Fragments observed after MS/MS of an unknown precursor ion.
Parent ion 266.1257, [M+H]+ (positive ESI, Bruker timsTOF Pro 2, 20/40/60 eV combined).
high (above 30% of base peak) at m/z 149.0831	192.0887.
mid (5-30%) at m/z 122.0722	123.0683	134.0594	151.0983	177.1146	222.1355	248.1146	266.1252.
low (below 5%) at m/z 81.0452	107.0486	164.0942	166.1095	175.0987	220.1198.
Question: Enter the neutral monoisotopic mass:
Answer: 265.1175
Question: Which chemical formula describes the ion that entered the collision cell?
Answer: C11H16N5O3+
Question: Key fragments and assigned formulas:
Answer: 192.0887 C8H10N5O+; 151.0983 C7H11N4+; 149.0831 C7H9N4+
Question: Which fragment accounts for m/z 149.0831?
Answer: C7H9N4+
Question: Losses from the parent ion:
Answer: C3H6O2 (C3H6O2 (methyl acetate or propionic acid)) to 192.0887
Question: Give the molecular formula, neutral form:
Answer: C11H15N5O3
Question: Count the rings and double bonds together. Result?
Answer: 7
Question: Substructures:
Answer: carboxylic acid; amide; pyrazole
Question: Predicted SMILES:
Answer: CCc1nn(C)c2[nH]nc(NC(=O)C(C)C(=O)O)c12
